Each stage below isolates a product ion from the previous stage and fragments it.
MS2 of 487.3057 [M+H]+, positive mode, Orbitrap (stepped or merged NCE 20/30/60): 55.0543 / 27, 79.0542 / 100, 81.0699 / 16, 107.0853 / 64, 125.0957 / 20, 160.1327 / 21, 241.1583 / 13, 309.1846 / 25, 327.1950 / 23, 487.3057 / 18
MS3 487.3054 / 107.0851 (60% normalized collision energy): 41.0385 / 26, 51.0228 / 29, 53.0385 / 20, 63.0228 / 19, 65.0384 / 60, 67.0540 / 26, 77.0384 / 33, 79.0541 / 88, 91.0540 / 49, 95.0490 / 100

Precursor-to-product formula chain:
C29H43O6+, minus C21H32O6 gives C8H11+
Formula	C29H42O6
Smiles	C1CC2C3CCC4=CC(=O)CCC4(C)C3C(O)CC2(C)C1(O)C(=O)COC(=O)CCC1CCCC1
Name	Hydrocortisone cypionate
